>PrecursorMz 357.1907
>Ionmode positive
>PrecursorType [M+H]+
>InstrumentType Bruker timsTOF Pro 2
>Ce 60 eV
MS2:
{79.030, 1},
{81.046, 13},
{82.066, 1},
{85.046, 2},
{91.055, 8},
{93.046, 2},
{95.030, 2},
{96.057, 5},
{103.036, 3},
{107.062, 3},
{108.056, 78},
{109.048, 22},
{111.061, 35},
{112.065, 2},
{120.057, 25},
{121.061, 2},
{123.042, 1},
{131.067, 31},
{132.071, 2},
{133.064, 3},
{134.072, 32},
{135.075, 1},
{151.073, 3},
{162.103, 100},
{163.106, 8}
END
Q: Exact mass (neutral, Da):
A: 356.1824
Q: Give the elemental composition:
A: C17H23F3N4O
Q: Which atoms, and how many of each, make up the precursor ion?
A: C17H24F3N4O+
Q: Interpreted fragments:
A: 151.073 C7H10F3+; 133.064 C9H9O+; 131.067 C7H9F2+; 103.036 C5H5F2+
Q: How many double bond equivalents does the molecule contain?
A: 7
Q: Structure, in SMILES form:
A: O=C(NCC1CCCN1c1cccnn1)C1CCCCC1C(F)(F)F
Q: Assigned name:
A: rac-(1R,2R)-N-{[1-(pyridazin-3-yl)pyrrolidin-2-yl]methyl}-2-(trifluoromethyl)cyclohexane-1-carboxamide
